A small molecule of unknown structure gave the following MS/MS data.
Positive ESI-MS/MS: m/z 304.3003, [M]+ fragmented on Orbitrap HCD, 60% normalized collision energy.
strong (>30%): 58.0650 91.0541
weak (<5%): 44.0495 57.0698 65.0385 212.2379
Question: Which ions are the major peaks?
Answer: 212.2379 C14H30N+; 91.0541 C7H7+; 58.0650 C3H8N+
Question: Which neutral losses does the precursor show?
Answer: C7H8 (toluene) to 212.2379
Question: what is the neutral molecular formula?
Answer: C21H38N+
Question: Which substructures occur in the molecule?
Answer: quaternary ammonium, benzene ring, long alkyl chain
Question: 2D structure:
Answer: CCCCCCCCCCCC[N+](C)(C)Cc1ccccc1
Question: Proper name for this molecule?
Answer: Benzododecinium
